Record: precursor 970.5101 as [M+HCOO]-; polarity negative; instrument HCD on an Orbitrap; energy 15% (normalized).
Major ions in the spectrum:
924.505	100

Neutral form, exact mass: 925.5134
Formula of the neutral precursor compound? C43H67N13O10
What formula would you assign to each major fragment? 924.505 C43H66N13O10-
Predicted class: Organic Polymers > Polypeptides
functional_groups: carboxylic acid; amide; phenol; secondary amine; guanidine; benzene ring; pyrrolidine
Suggested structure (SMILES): CCC(C)C(NC(=O)C(Cc1ccc(O)cc1)NC(=O)C(NC(=O)C(CCCN=C(N)N)NC(=O)CNC)C(C)C)C(=O)NC(Cc1cnc[nH]1)C(=O)N1CCCC1C(=O)NC(C)C(=O)O
